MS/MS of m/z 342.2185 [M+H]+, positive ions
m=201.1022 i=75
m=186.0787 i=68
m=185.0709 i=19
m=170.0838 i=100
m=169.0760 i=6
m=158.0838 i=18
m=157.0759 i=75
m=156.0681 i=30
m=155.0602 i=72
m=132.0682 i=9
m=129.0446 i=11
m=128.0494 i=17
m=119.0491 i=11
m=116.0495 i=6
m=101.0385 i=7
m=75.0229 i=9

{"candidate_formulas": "C20H27N3O2 (+2.6 ppm), C10H25F2N9O2 (+3.8 ppm), C17H31ClF3N (+4.4 ppm); 15 CHNOPSFCl formulas within 5 ppm", "formula": "C20H27N3O2", "fragments": "201.1022 C12H13N2O+; 186.0787 C11H10N2O+; 170.0838 C11H10N2+; 157.0759 C10H9N2+; 155.0602 C10H7N2+", "smiles": "COc1ccc(C(NC(=O)C2CCCCCC2)c2nccn2C)cc1", "instrument": "Orbitrap ID-X, MSn scans merged into one pseudo-MS2", "collision_energy": "NCE 20/30/40/60 merged"}
